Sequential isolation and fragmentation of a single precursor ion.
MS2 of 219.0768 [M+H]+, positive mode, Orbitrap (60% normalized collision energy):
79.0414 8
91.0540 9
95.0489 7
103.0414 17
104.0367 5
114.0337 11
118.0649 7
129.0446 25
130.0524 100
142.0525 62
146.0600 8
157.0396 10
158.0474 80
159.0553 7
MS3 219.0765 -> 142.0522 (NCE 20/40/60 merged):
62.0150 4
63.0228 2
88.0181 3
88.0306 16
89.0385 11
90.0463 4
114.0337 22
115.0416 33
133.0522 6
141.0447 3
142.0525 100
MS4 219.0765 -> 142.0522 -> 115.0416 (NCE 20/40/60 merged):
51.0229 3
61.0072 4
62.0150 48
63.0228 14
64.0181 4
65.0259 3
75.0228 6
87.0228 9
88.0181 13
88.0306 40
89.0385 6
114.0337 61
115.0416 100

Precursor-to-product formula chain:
C11H11N2O3+ -(C2H5O3)-> C9H6N2+ -(CHN)-> C8H5N+
Q: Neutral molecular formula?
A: C11H10N2O3
Q: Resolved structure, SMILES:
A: COc1ccc(-n2ccc(C(=O)O)n2)cc1
